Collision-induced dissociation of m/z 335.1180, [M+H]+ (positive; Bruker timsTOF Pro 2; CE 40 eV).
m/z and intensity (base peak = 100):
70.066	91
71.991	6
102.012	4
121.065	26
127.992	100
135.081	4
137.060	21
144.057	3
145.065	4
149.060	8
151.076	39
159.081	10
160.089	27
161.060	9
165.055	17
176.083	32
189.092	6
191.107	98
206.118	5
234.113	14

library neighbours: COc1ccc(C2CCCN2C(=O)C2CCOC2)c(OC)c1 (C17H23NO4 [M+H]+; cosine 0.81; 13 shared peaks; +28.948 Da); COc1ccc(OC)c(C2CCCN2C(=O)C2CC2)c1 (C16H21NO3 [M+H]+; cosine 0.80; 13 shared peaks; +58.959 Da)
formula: C15H18N4O3S
smiles: c1(OC)ccc(C2CCCN2C(=O)Nc2cnns2)c(OC)c1
